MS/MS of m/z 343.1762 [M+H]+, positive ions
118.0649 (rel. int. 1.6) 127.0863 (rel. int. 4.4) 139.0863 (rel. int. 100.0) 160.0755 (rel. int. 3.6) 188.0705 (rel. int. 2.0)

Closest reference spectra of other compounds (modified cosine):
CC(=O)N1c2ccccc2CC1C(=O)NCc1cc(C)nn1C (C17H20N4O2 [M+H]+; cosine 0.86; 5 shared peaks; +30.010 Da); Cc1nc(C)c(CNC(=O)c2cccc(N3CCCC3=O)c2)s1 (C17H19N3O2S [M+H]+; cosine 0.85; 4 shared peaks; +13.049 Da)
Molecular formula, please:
C18H22N4O3
Formula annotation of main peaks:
160.0755 C10H10NO+; 139.0863 C7H11N2O+; 127.0863 C6H11N2O+
Sum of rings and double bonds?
10
Can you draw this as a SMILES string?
COCCn1cc(CNC(=O)C2Cc3ccccc3N2C(C)=O)cn1
Which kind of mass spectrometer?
Orbitrap ID-X
Which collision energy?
NCE 20
